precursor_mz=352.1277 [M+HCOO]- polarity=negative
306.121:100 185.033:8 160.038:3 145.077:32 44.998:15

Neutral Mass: 307.1296
Candidate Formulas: C14H13N9 (+0.3 ppm), C16H16F3N3 (-0.4 ppm), C10H18FN5O5 (+1.0 ppm), C11H14FN9O (-3.4 ppm); 11 CHNOPSFCl formulas within 5 ppm
Formula: C16H16F3N3
Precursor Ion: C17H17F3N3O2-
Fragments: 306.121 C16H15F3N3-, 185.033 C8H4F3N2-, 145.077 C9H9N2-
Neutral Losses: CH2O2 (formic acid from the adduct) to 306.121
Name: 1A-116
Smiles: Cc1cc(C)cc(NC(N)=Nc2ccccc2C(F)(F)F)c1
Instrument: Orbitrap ID-X
Collision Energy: NCE 15%
